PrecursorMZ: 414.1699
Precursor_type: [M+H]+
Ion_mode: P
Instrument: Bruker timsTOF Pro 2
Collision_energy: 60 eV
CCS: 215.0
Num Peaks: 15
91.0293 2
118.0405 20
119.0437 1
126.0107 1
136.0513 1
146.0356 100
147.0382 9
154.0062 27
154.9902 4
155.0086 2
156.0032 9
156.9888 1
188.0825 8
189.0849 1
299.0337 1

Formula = C21H24ClN5O2
Smiles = CC(C)CNC(=O)c1ccc(NC(=O)c2cnc3c(cnn3C(C)C)c2)cc1Cl
